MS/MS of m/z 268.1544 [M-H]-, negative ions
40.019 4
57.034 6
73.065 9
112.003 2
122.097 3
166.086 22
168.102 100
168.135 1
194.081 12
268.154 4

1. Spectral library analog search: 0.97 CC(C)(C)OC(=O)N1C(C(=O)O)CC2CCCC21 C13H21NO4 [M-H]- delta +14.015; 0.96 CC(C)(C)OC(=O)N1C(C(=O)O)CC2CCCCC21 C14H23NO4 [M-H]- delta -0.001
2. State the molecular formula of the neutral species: C14H23NO4
3. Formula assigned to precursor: C14H22NO4-
4. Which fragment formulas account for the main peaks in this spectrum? 194.081 C10H12NO3-; 168.102 C9H14NO2-; 166.086 C9H12NO2-; 122.097 C8H12N-; 73.065 C4H9O-; 57.034 C3H5O-; 40.019 C2H2N-
5. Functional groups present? carboxylic acid; carbamate; pyrrolidine
6. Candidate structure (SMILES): CC(C)(C)OC(=O)N1CC2(CCCC2)CC1C(=O)O
7. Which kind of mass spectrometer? Orbitrap ID-X
8. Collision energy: NCE 45
